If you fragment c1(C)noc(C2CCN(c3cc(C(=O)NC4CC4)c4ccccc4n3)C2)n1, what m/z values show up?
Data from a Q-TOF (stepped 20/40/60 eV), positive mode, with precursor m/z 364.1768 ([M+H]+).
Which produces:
mz             Rel. Int. %    label
============================================
128.0513       4              C9H6N+
156.0738       2
167.0699       4
168.0771       7
181.0773       4              C12H9N2+
193.0774       2              C13H9N2+
194.0844       3              C13H10N2+
195.0926       9              C13H11N2+
196.0984       5              C13H12N2+
223.0881       44             C14H11N2O+
239.1076       2
251.0838       13
252.1501       2              C16H18N3+
253.1370       2              C16H17N2O+
280.1444       5              C17H18N3O+
307.1207       4              C17H15N4O2+
308.1395       5
364.1783       100            C20H22N5O2+
Ion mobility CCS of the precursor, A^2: 194.7
